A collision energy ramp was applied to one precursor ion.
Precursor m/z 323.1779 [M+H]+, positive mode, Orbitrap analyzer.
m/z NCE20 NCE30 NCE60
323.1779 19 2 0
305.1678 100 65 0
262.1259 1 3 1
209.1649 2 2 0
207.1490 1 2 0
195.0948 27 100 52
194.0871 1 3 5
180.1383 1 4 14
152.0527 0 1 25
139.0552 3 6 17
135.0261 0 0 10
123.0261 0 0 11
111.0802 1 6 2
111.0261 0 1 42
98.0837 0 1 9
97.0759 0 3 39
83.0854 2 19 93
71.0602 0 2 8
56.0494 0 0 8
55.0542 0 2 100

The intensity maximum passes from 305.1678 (C17H25N2OS+) at low energy to 55.0542 (C4H7+) at high energy.
Determine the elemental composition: C17H26N2O2S
Compound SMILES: O=C(CC1CCCC1)N1CCN(CC(O)c2cccs2)CC1
